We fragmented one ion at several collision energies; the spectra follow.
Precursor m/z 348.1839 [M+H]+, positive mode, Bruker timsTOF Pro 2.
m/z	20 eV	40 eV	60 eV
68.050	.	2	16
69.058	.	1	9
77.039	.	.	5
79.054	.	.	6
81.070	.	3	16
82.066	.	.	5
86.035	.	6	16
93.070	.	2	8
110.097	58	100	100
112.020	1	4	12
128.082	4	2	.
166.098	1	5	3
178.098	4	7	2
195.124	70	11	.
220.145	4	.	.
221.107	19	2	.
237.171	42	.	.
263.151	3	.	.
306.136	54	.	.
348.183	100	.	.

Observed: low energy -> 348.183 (C17H23FN5O2+) base peak; high energy -> 110.097 (C7H12N+) base peak.
{"formula": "C17H22FN5O2", "smiles": "CC(C)n1c(C2C(C3CC3)CCN2C(=O)c2cc(F)c[nH]2)n[nH]c1=O"}
